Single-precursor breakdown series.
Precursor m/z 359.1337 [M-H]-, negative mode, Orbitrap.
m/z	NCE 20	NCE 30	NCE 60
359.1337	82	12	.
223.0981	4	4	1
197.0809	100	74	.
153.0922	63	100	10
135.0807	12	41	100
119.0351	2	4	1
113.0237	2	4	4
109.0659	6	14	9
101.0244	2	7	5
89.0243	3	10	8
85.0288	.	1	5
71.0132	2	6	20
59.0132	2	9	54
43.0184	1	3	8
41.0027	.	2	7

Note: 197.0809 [C10H13O4-] is the top peak at low CE, replaced by 135.0807 [C9H11O-] once the energy is high.
1. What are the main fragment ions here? 197.0809 C10H13O4-, 153.0922 C9H13O2-, 135.0807 C9H11O-, 109.0659 C7H9O-, 71.0132 C3H3O2-, 59.0132 C2H3O2-
2. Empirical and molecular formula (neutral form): C16H24O9
3. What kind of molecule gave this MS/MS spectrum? Terpene glycosides
4. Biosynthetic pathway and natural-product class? Terpenoids > Monoterpenoids
5. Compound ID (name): 8-Epideoxyloganic acid
6. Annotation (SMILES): CC1CCC2C(C(=O)O)=COC(OC3OC(CO)C(O)C(O)C3O)C12
7. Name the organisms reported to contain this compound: Argylia radiata, Nepeta cataria, among others
